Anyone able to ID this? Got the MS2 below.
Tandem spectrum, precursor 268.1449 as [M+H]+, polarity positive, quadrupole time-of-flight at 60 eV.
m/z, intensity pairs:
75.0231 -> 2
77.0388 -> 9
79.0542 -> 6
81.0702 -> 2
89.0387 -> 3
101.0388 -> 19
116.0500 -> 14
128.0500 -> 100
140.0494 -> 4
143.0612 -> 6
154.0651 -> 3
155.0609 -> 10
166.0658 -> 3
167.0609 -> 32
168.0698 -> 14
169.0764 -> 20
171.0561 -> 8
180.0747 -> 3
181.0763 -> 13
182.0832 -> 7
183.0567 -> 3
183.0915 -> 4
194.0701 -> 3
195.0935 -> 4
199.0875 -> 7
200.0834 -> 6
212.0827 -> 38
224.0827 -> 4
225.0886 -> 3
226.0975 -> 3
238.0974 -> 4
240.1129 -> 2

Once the [M+H]+ adduct is accounted for, M = 268.1449 - 1.0073 = 267.1376 Da.
Candidate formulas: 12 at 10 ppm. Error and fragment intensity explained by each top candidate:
C16H17N3O +1.7 ppm, 99%
C8H21N5O3S +4.2 ppm, 84%
C14H22NO2P -4.5 ppm, 49%
C15H22ClNO -5.1 ppm, 29%
C9H14FN9 +7.5 ppm, 95%
The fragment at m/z 171.0561 argues against C9H14FN9, since only C16H17N3O gives a fit, namely C10H7N2O+.
Highest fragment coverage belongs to C16H17N3O, which deviates by +1.7 ppm and has RDBE 10.
Explained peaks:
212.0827 C12H10N3O+, loss of C4H8
181.0763 C12H9N2+, loss of C4H9NO
169.0764 C11H9N2+, loss of C5H9NO
168.0698 C11H8N2+, loss of C5H10NO
167.0609 C11H7N2+, loss of C5H11NO
155.0609 C10H7N2+, loss of C6H11NO
128.0500 C9H6N+, loss of C7H12N2O
Fragment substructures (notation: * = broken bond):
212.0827 *CN(C*)c1cc(C(N)=O)c2ccccc2n1
128.0500 *c1cc(*)c2ccccc2n1
Everything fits 2-[(1R,5S)-3-azabicyclo[3.2.0]heptan-3-yl]quinoline-4-carboxamide, C16H17N3O, SMILES NC(=O)c1cc(N2CC3CCC3C2)nc2ccccc12.
